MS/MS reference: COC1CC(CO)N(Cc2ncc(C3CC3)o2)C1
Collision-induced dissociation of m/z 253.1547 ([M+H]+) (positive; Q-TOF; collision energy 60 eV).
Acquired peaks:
productMz: [86.0607, 144.1024, 82.0659, 83.0500, 112.0762, 67.0553, 69.0342, 94.0659]
relInt: [100, 73, 48, 38, 38, 33, 30, 23]
